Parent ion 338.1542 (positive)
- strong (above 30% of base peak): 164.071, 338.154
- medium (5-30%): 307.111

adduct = [M+H]+
formula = C16H23N3O3S
rdbe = 7
smiles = CCc1cc(C(=O)N(CC(=O)NC)CC2CSC2)cn(C)c1=O
instrument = Bruker timsTOF Pro 2
collision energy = 20 eV
ccs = 184.1
